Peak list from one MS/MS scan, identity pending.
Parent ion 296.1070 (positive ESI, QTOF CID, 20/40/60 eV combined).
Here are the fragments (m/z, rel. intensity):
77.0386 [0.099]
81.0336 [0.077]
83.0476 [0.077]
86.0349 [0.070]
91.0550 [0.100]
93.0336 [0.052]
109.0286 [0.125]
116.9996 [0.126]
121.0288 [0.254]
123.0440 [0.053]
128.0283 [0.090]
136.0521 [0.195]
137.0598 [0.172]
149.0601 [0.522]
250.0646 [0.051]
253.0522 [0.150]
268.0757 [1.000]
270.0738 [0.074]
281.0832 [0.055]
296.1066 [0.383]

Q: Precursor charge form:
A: [M+H]+
Q: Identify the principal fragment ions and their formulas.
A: 268.0757 C11H14N3O3S+, 149.0601 C9H9O2+, 121.0288 C7H5O2+
Q: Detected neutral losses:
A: C2H4 (ethylene) to 268.0757
Q: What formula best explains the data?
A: C13H17N3O3S
Q: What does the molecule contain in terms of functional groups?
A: benzene ring
Q: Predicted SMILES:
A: CCOc1ccccc1OCCn1cnnc1S(C)=O
